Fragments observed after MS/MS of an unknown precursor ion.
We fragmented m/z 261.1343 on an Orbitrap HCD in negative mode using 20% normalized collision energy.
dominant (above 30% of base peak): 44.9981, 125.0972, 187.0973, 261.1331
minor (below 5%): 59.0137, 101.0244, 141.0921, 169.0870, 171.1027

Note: [M+HCOO]- assumed; M = 261.1343 - 44.9982 = 216.1361 Da.
Nothing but C11H20O4 fits inside 5 ppm (-0.3 ppm off, RDBE 2).
So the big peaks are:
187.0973 C9H15O4-, loss of C3H6O2
141.0921 C8H13O2-, loss of C4H8O4
125.0972 C8H13O-, loss of C4H8O5
59.0137 C2H3O2-, loss of C10H18O4; acetate or sugar cross-ring ion
44.9981 CHO2-, loss of C11H20O4
Record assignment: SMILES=CCCCCC(O)C1CC(CO)OC1=O; formula=C11H20O4
